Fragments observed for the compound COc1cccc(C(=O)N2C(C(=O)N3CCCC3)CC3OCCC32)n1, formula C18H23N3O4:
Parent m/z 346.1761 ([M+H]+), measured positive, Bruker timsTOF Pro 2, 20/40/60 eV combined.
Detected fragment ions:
high [above 30% of base peak]	108.045 [C6H6NO+] 247.108 [C13H15N2O3+]
mid [5-30%]	93.021 [C5H3NO+] 136.040 [C7H6NO2+] 275.103 [C14H15N2O4+] 346.177 [C18H24N3O4+]
low [below 5%]	126.055 [C6H8NO2+]
